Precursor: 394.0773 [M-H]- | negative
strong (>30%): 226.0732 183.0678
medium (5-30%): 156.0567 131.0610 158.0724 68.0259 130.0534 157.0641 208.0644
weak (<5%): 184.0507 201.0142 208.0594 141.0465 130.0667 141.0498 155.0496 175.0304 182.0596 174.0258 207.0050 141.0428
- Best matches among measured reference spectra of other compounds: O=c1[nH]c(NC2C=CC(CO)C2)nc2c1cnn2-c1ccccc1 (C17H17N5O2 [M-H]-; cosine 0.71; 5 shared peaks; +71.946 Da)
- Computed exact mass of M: 395.0875
- Which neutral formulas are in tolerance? C18H21NO5S2 (-3.9 ppm), C10H21F3N5O2PS2 (+4.9 ppm), C19H17N5OS2 (-7.3 ppm); 169 CHNOPSFCl formulas within 10 ppm
- Give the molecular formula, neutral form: C19H17N5OS2
- Which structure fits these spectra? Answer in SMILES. c1(C(=O)Nc2nc(-c3ccc(C)s3)c(C)s2)ccc(-n2cncn2)cc1C
- Instrument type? Bruker timsTOF Pro 2
- Collision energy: 60 eV
- Collision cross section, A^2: 204.2
